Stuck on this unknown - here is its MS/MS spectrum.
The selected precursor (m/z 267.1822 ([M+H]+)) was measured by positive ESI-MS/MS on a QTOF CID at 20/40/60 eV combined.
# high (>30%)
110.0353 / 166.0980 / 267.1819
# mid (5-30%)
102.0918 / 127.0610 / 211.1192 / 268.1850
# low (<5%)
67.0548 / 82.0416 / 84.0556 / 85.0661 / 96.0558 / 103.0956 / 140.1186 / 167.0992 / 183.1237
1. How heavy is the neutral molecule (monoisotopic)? 266.1743
2. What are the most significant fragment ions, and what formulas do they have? 211.1192 C9H15N4O2+, 183.1237 C8H15N4O+, 166.0980 C8H12N3O+, 127.0610 C4H7N4O+, 110.0353 C4H4N3O+, 102.0918 C5H12NO+, 85.0661 C5H9O+, 82.0416 C3H4N3+
3. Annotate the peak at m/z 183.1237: C8H15N4O+
4. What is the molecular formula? C13H22N4O2
5. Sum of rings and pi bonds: 5
6. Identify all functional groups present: urea; pyrazole
7. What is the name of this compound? 3-[1-(2-methylpropyl)-1H-pyrazol-4-yl]-1-(oxan-4-yl)urea
8. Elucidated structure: CC(C)Cn1cc(NC(=O)NC2CCOCC2)cn1
